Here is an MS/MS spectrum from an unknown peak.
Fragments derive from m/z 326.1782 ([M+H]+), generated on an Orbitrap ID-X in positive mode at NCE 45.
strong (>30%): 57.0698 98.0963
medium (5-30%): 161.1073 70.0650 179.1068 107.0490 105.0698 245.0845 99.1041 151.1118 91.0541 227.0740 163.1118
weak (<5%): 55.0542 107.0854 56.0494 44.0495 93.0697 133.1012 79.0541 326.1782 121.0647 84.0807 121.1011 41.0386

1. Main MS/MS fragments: 98.0963 C6H12N+, 70.0650 C4H8N+, 57.0698 C4H9+
2. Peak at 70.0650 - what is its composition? C4H8N+
3. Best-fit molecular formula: C17H27NO3S
4. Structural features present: methoxy, sulfonamide, benzene ring
5. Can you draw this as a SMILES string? COc1ccc(S(=O)(=O)N2CCCCCC2)cc1C(C)(C)C
